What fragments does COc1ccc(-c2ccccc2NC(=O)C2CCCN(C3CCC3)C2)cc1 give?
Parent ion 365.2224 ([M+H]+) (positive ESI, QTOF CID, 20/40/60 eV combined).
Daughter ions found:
intense, >30%: 365.223 | moderate, 5-30%: 84.082; 110.097; 138.128; 166.123; 212.108; 293.166 | faint, <5%: 98.097; 112.076; 200.108; 264.139; 311.176
